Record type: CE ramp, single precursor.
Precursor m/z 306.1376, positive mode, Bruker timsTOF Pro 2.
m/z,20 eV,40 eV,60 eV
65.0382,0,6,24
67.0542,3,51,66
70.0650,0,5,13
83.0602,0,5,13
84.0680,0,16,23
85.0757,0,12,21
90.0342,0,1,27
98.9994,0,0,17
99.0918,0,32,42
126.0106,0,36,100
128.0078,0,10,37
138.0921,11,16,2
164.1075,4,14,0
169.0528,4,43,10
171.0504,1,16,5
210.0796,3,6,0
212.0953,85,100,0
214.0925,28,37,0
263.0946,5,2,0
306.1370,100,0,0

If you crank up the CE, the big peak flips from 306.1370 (C16H21ClN3O+) to 126.0106 (C6H5ClN+).
adduct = [M+H]+
formula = C16H20ClN3O
smiles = O=C(C1CC=CC1)N1CCN(Cc2ccc(Cl)cn2)CC1
